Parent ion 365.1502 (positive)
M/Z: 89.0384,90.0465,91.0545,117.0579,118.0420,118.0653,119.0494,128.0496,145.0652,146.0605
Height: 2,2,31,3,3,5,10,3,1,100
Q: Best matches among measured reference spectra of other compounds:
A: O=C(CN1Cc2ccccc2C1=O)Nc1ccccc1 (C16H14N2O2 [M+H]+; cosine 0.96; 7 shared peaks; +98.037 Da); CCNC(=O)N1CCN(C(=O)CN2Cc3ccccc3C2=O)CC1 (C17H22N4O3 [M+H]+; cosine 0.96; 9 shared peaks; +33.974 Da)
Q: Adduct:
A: [M+H]+
Q: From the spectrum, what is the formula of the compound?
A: C21H20N2O4
Q: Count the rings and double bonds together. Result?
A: 13
Q: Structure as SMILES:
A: O=C(O)C1CN(C(=O)CN2Cc3ccccc3C2=O)CC1c1ccccc1
Q: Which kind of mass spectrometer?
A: Bruker timsTOF Pro 2
Q: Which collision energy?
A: 60 eV
Q: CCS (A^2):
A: 188.6
